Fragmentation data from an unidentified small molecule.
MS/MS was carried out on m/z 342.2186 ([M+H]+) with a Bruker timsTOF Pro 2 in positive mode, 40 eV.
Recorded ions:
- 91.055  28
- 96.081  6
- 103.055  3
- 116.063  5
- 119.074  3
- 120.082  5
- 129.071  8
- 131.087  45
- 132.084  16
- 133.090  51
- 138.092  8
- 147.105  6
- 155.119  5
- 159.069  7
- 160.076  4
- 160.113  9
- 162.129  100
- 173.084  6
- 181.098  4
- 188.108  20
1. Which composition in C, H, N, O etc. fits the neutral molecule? C20H27N3O2
2. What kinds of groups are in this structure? urea, benzene ring
3. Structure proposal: Cc1noc(C)c1C(C)CNC(=O)N(C)CC1(c2ccccc2)CC1
